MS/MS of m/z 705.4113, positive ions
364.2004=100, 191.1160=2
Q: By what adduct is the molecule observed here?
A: [2M+Na]+
Q: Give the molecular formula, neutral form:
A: C20H27N3O2
Q: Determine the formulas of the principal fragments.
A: 364.2004 C20H27N3NaO2+
Q: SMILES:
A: c1ccccc1C(NC(=O)N1CCCN(C(=O)C2CC2)CC1)C1CC1
Q: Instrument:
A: Bruker timsTOF Pro 2
Q: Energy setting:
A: 20/40/60 eV combined
Q: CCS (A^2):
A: 259.1
